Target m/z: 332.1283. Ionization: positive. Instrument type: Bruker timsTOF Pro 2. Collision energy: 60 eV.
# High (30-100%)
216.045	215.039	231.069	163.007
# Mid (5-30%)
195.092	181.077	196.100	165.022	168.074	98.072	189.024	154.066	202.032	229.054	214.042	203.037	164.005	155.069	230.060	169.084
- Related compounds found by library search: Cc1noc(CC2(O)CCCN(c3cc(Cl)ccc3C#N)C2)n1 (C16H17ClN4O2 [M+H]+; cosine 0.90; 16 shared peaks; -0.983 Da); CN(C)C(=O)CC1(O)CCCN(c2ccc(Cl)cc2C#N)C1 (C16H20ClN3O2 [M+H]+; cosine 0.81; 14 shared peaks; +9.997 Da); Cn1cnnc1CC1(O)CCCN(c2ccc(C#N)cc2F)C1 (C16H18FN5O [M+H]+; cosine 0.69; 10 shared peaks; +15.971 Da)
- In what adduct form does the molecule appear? [M+H]+
- Formula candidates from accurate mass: C16H18ClN5O (+3.1 ppm), C9H20F2N5O4P (-3.2 ppm), C10H19F2N3O7 (+5.8 ppm), C19H14FN5 (-6.9 ppm); 61 CHNOPSFCl formulas within 10 ppm
- Determine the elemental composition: C16H18ClN5O
- Annotated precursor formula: C16H19ClN5O+
- Please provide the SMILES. Cn1cnnc1CC1(O)CCCN(c2cc(Cl)ccc2C#N)C1
